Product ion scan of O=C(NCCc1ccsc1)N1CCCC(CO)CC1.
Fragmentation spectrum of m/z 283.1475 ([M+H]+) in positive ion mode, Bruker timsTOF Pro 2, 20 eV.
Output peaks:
83.0856 4 <C6H11+>; 88.0394 10;
95.0858 5 <C7H11+>; 111.0266 4 <C6H7S+>;
112.1126 31 <C7H14N+>; 114.0554 4 <C5H8NO2+>;
128.0534 7 <C6H10NS+>; 130.1232 57 <C7H16NO+>;
138.0918 11 <C8H12NO+>; 156.1024 100 <C8H14NO2+>;
283.1480 40 <C14H23N2O2S+>
